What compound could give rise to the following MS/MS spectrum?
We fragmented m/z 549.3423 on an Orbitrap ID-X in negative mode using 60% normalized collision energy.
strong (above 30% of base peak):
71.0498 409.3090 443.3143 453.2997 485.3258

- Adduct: [M+HCOO]-
- Write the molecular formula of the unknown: C30H48O6
- Detected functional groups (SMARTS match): carboxylic acid, alcohol
- Candidate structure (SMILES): CC1CCC2(C(=O)O)CCC3(C)C(=CCC4C5(C)CC(O)C(O)C(C)(CO)C5CCC43C)C2C1(C)O
- Which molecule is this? Myrianthic acid
- Known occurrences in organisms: Rubus coreanus, Rosa laevigata, among others
